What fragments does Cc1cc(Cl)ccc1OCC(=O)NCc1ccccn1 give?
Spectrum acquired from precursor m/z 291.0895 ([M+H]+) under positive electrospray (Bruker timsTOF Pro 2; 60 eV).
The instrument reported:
> 30 %: 80.0498,92.0498,93.0574,107.0608,125.0157
5–30 %: 65.0389,89.0388,91.0419,91.0542,99.0000,105.0448,119.0369,131.0608
≤ 5 %: 78.0341,79.0419
